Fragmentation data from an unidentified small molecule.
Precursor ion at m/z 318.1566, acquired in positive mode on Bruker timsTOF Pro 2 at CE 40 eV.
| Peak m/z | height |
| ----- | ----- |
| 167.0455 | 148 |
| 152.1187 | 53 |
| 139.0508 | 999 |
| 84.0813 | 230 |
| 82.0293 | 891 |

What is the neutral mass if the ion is [M+H]+? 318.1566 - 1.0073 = 317.1493 Da.
Tolerance 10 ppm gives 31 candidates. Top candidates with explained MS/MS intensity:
C15H19N5O3 +1.7 ppm, 100%
C12H20FN5O4 -1.9 ppm, 100%
C13H24N3O4P -3.5 ppm, 100%
C10H20ClN9O +4.4 ppm, 100%
Candidate C15H19N5O3 preferred (+1.7 ppm, RDBE 9); candidates such as C12H20FN5O4 achieve the same coverage only with more heteroatom kinds.
Given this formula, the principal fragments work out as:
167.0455 C7H7N2O3+, loss of C8H13N3
152.1187 C8H14N3+, loss of C7H6N2O3
139.0508 C6H7N2O2+, loss of C9H13N3O
84.0813 C5H10N+, loss of C10H10N4O3; tetrahydropyridinium (piperidine type)
82.0293 C4H4NO+, loss of C11H16N4O2
Substructures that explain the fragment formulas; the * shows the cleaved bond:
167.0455 *C(=O)Cn1ccc(=O)n(C)c1=O
152.1187 *N1CCCC(n2cccn2)C1
139.0508 *Cn1ccc(=O)n(C)c1=O
84.0813 *C1CCCN(*)C1
Thus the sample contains 3-methyl-1-{2-oxo-2-[3-(1H-pyrazol-1-yl)piperidin-1-yl]ethyl}-1,2,3,4-tetrahydropyrimidine-2,4-dione (C15H19N5O3), drawn as Cn1c(=O)ccn(CC(=O)N2CCCC(n3cccn3)C2)c1=O.
